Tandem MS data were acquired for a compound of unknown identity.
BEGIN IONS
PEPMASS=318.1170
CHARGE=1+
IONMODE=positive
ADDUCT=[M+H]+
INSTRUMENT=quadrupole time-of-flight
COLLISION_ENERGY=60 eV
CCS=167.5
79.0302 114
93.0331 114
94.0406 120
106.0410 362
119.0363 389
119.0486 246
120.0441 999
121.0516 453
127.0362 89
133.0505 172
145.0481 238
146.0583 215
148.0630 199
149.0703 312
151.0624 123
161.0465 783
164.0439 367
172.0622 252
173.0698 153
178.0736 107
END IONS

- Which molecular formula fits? C15H13F2N5O
- SMILES: OC1CC(c2cc(F)ccc2F)N(c2ncnc3nc[nH]c23)C1
